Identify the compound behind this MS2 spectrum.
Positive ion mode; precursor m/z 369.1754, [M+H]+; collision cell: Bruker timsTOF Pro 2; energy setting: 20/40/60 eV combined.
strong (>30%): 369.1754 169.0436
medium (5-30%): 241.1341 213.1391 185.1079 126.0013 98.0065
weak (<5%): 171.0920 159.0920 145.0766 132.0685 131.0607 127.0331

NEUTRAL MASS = 368.1671
FRAGMENTS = 241.1341 C15H17N2O+, 213.1391 C14H17N2+, 185.1079 C12H13N2+, 169.0436 C7H9N2OS+, 98.0065 C4H4NS+
FORMULA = C20H24N4OS
RDBE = 11
SMILES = CN(Cc1cscn1)C(=O)Cn1c(C2CCCCC2)nc2ccccc21
